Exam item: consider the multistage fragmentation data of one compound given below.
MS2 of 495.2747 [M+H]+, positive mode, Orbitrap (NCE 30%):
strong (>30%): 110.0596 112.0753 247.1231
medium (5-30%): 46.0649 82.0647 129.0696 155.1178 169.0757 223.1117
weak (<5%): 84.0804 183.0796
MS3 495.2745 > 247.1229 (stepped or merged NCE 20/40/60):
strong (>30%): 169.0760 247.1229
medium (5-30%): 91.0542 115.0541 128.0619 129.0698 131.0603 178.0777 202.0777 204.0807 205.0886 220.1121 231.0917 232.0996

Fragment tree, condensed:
C31H35N4O2+ -(C14H20N2O2)-> C17H15N2+
Formula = C31H34N4O2
Smiles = CCC(=C(c1ccc(OCCNCC=CC(=O)N(C)C)cc1)c1ccc2[nH]ncc2c1)c1ccccc1
